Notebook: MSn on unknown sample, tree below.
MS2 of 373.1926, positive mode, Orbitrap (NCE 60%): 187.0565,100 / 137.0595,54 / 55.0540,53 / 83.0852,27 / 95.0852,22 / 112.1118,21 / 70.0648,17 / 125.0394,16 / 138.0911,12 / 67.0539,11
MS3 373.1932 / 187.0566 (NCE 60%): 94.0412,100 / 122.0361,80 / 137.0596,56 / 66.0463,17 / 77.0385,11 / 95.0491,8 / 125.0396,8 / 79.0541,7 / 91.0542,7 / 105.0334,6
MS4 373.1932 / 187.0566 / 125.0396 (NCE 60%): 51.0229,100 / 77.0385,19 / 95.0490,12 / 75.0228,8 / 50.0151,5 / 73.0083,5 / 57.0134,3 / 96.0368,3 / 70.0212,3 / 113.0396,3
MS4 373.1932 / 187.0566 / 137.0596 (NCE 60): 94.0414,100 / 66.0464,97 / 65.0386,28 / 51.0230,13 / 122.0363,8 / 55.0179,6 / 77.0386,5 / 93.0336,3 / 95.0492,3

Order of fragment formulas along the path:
C18H27F2N2O4+, minus C9H18N2O2 gives C9H9F2O2+, minus C2H3FO gives C7H6FO+
C18H27F2N2O4+, minus C9H18N2O2 gives C9H9F2O2+, minus CF2 gives C8H9O2+
Which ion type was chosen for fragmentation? [M+H]+. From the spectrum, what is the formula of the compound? C18H26F2N2O4. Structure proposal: COc1ccc(CNC(=O)N2CCCC(C)(OC)CC2)cc1OC(F)F.
